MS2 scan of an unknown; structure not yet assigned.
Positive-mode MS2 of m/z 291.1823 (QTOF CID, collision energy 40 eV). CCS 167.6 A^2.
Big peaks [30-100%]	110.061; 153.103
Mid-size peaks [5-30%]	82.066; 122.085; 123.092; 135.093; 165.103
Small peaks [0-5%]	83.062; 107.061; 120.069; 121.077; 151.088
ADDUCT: [M+H]+
NEUTRAL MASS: 290.1743
PRECURSOR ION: C15H23N4O2+
FRAGMENTS: 165.103 C9H13N2O+, 153.103 C8H13N2O+, 135.093 C8H11N2+, 123.092 C7H11N2+, 122.085 C7H10N2+, 110.061 C6H8NO+, 107.061 C6H7N2+, 82.066 C5H8N+
FORMULA: C15H22N4O2
RDBE: 7
GROUPS: secondary amine; imidazole
SMILES: CCc1ncc(CNCC2CCOC2c2nccn2C)o1
NAME: [(2-ethyl-1,3-oxazol-5-yl)methyl]({[(2R,3S)-2-(1-methyl-1H-imidazol-2-yl)oxolan-3-yl]methyl})amine
